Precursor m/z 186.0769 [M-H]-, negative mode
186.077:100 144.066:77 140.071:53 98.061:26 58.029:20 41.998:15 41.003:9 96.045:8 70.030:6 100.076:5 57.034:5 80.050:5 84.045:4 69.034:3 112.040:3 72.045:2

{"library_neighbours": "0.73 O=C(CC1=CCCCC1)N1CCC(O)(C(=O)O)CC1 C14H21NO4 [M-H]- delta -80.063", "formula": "C8H13NO4", "smiles": "CC(=O)N1CCCC(O)(C(=O)O)C1", "instrument": "Orbitrap ID-X, MSn scans merged into one pseudo-MS2", "collision_energy": "merged NCE 20/30/40/60"}
